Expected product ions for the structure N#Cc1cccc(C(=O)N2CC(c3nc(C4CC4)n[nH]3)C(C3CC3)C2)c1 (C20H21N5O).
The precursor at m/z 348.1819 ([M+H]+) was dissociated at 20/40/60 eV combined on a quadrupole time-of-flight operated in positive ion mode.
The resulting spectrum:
m/e: 102.034, 130.030, 148.087, 174.103, 189.116, 190.134, 202.135, 348.183
relative abundance: 0.327, 0.601, 0.020, 0.022, 0.025, 0.101, 0.084, 1.000
CCS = 189.5
